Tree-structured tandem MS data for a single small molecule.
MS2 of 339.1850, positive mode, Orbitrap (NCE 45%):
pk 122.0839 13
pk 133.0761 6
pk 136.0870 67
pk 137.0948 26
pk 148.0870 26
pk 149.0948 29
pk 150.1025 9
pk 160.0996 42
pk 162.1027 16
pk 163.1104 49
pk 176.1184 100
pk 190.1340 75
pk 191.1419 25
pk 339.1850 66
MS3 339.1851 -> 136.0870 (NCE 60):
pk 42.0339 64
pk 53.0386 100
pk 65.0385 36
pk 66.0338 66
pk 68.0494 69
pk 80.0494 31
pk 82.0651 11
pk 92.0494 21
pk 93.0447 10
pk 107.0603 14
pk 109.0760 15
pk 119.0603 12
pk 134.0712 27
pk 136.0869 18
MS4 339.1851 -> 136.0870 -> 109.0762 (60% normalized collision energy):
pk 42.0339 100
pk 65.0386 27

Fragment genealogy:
C16H27N4O2S+ -(C9H17NO2S)-> C7H10N3+ -(CHN)-> C6H9N2+
Note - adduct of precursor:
[M+H]+
Which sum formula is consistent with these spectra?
C16H26N4O2S
SMILES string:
Cc1ncnc(N2CCC(S(=O)(=O)N3CCCCC3)CC2)c1C
